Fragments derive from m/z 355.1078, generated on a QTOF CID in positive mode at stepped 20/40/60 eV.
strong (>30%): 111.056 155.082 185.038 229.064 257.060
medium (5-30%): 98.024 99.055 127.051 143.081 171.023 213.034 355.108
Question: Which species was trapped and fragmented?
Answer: [M+H]+
Question: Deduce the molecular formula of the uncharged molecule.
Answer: C14H18N4O5S
Question: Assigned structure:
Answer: CCN(C(=O)CSCC(=O)Nc1cc(C)on1)C1CC(=O)NC1=O
